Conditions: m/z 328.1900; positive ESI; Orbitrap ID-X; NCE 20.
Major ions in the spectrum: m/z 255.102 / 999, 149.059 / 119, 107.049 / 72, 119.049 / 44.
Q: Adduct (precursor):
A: [M+H]+
Q: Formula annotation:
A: C20H25NO3
Q: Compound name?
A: N-(tert-butyl)-N-[4-(2,3-dihydro-1,4-benzodioxin-2-ylmethoxy)benzyl]amine
Q: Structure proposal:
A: CC(C)(C)NCc1ccc(OCC2COc3ccccc3O2)cc1
